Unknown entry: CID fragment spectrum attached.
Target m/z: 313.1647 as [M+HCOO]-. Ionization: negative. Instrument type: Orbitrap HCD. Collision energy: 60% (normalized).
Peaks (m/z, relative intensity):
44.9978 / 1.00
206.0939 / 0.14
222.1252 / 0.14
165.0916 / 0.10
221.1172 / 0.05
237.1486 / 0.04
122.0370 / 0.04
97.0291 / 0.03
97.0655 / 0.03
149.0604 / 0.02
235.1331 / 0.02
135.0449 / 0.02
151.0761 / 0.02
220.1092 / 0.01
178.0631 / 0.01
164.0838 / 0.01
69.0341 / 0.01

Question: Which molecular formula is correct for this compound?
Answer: C15H24O4
Question: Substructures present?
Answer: ketone; alcohol
Question: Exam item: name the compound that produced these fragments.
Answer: Ustusol a
Question: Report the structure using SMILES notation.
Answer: CC1=CC(=O)C2C(C)(C)C(O)CCC2(C)C1(O)CO
Question: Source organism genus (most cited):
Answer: Aspergillus
